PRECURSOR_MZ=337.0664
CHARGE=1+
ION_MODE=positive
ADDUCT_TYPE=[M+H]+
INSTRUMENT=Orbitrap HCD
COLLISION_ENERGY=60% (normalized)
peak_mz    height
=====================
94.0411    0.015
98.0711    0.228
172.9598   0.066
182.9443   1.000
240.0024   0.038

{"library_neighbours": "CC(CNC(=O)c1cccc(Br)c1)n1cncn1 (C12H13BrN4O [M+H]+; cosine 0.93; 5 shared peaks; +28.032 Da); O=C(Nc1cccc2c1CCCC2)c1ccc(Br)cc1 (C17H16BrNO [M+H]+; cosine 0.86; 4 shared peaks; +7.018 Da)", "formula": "C14H17BrN4O", "fragments": "240.0024 C10H11BrNO+; 182.9443 C7H4BrO+; 98.0711 C4H8N3+", "smiles": "Cc1nc(C)n(C(C)CNC(=O)c2cccc(Br)c2)n1"}
